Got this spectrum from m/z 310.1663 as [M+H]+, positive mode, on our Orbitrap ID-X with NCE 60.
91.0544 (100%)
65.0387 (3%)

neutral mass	309.1590
candidate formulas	C17H19N5O (+0.2 ppm), C9H20F5N5O (+0.7 ppm), C9H23N7O3S (+2.3 ppm), C14H20FN5O2 (-3.5 ppm), C12H19F4N5 (+4.4 ppm); 10 CHNOPSFCl formulas within 5 ppm
formula	C17H19N5O
fragments	91.0544 C7H7+
diagnostic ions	91.0544 = benzyl/tropylium
smiles	Cc1nn(Cc2ccccc2)c(C)c1NC(=O)c1ccnn1C
